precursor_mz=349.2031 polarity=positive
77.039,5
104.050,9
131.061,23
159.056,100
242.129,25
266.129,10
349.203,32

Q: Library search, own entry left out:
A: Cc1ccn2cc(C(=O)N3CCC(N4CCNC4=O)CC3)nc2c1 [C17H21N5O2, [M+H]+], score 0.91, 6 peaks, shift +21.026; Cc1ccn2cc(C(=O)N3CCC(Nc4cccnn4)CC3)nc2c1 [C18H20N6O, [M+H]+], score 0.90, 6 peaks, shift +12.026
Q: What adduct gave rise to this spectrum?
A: [M+H]+
Q: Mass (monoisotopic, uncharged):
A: 348.1950
Q: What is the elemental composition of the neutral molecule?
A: C21H24N4O
Q: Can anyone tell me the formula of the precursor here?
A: C21H25N4O+
Q: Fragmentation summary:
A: 242.129 C14H16N3O+, 159.056 C9H7N2O+, 131.061 C8H7N2+, 104.050 C7H6N+, 77.039 C6H5+
Q: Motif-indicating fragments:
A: 77.039 = phenyl
Q: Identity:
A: 1-{7-methylimidazo[1,2-a]pyridine-2-carbonyl}-N-(2-methylphenyl)piperidin-4-amine
Q: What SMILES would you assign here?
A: Cc1ccn2cc(C(=O)N3CCC(Nc4ccccc4C)CC3)nc2c1
Q: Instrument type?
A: Bruker timsTOF Pro 2
Q: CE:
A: stepped 20/40/60 eV
Q: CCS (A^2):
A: 190.6
